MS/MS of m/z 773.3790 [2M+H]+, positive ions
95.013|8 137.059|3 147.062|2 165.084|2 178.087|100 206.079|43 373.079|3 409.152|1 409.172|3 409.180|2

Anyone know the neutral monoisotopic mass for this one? 386.1842. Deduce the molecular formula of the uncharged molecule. C21H26N2O5. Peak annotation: 206.079 C11H12NO3+; 178.087 C10H12NO2+; 95.013 C5H3O2+. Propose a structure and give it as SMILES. CCOc1ccc(CNC(=O)C2CCCCN2C(=O)c2ccco2)cc1OC. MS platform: Bruker timsTOF Pro 2. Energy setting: 60 eV. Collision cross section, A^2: 262.5.
